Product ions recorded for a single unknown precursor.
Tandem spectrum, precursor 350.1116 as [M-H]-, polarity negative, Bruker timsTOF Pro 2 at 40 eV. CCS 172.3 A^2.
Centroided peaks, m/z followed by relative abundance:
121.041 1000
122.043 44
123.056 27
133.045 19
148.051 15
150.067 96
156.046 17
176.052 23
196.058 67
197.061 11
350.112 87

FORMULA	C17H16F3N3O2
SMILES	O=c1[nH]cnc2c1CN(C(=O)CCc1ccccc1C(F)(F)F)CC2
